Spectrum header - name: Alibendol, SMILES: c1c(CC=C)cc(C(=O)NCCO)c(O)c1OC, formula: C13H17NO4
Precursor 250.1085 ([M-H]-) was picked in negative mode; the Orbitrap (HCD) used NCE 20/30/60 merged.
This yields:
intense at m/z 149.0599 [C9H9O2-] 218.0815 [C12H12NO3-] 235.0843 [C12H13NO4-] 250.1075 [C13H16NO4-].
moderate at m/z 108.0210 131.0494 [C9H7O-] 148.0521 [C9H8O2-] 177.0421 [C9H7NO3-] 205.0738 [C11H11NO3-] 217.0738 [C12H11NO3-].
faint at m/z 41.9980 [CNO-] 122.0365 [C7H6O2-] 136.0158 147.0443 [C9H7O2-] 175.0391 [C10H7O3-] 175.0755 [C11H11O2-].
